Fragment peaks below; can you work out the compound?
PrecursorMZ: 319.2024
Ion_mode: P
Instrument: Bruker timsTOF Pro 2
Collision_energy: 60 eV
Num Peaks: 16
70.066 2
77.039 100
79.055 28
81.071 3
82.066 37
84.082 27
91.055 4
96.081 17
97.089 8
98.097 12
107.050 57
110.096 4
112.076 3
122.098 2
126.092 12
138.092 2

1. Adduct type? [M+H]+
2. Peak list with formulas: 107.050 C7H7O+, 84.082 C5H10N+, 82.066 C5H8N+, 79.055 C6H7+, 77.039 C6H5+
3. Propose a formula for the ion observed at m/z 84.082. C5H10N+
4. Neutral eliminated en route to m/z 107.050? C11H20N2O2
5. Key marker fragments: 84.082 = tetrahydropyridinium (piperidine type), 77.039 = phenyl
6. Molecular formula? C18H26N2O3
7. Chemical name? N-{[1-(2-phenoxyacetyl)piperidin-3-yl]methyl}butanamide
8. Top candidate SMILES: c1(OCC(=O)N2CCCC(CNC(=O)CCC)C2)ccccc1
